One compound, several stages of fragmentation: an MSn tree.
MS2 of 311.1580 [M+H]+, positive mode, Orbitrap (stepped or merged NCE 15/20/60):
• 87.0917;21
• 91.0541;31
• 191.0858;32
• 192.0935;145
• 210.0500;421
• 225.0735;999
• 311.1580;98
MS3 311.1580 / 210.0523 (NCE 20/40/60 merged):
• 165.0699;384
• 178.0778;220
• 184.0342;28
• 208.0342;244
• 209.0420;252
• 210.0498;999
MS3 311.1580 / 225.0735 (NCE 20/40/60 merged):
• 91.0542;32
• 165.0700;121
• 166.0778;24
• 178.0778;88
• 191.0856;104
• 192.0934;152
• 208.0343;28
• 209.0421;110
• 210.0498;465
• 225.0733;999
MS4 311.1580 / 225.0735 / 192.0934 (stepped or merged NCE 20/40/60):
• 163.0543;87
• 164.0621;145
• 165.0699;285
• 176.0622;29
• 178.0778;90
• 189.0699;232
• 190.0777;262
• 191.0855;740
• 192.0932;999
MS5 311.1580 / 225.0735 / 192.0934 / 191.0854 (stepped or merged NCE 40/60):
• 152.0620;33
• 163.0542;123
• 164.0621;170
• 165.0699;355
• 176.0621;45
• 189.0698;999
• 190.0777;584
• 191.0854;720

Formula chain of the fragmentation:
C19H23N2S+, minus C4H10N2 gives C15H13S+, minus HS gives C15H12+, minus H gives C15H11+
Formula	C19H22N2S
Smiles	Cc1cccc2c1Sc1ccccc1CC2N1CCNCC1
